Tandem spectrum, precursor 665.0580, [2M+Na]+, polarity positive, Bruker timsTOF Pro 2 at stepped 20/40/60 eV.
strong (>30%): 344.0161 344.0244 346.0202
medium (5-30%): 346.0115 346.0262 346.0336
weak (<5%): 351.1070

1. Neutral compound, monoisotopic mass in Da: 321.0335
2. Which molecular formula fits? C13H14Cl2FNO3
3. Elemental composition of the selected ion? C26H28Cl4F2N2NaO6+
